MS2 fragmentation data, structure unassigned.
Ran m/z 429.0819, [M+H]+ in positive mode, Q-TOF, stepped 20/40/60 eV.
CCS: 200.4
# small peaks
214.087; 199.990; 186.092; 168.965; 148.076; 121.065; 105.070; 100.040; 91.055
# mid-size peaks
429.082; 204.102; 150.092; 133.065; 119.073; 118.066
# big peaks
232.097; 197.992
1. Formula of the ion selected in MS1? C21H22BrN2O3+
2. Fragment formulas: 232.097 C13H14NO3+, 204.102 C12H14NO2+, 197.992 C8H9BrN+
3. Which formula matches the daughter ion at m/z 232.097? C13H14NO3+
4. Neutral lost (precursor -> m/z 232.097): C8H8BrN
5. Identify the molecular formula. C21H21BrN2O3
6. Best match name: 1-(4-bromo-3-methylphenyl)-4-(7-hydroxy-1,2,3,4-tetrahydroisoquinoline-2-carbonyl)pyrrolidin-2-one
7. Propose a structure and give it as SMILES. Cc1cc(N2CC(C(=O)N3CCc4ccc(O)cc4C3)CC2=O)ccc1Br
